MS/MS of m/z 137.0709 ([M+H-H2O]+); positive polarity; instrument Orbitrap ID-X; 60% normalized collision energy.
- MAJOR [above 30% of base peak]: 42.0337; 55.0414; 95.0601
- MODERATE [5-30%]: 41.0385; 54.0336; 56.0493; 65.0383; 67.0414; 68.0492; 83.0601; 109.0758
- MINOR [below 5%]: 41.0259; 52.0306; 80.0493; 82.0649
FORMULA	C7H10N2O2
SMILES	Cn1ccc(CCC(=O)O)n1
